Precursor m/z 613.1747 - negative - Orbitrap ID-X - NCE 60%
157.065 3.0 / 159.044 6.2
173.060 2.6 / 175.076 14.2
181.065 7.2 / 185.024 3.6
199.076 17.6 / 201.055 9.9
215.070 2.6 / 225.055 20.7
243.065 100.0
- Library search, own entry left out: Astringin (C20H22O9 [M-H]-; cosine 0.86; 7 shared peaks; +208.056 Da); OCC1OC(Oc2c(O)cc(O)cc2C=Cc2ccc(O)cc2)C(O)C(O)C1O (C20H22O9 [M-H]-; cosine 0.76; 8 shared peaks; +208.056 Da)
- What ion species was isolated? [M+HCOO]-
- From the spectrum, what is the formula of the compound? C26H32O14
- Compound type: Phenylpropanoids and polyketides > Stilbenes > Stilbene glycosides
- Biosynthetic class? Shikimates and Phenylpropanoids > Stilbenoids > Monomeric stilbenes
- Which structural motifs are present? phenol, alcohol, glycoside, benzene ring
- Canonical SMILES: OCC1OC(Oc2cc(O)cc(C=Cc3ccc(OC4OC(CO)C(O)C(O)C4O)cc3O)c2)C(O)C(O)C1O
- Which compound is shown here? Mulberroside A
- Biological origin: Morus alba, Morus nigra, among others
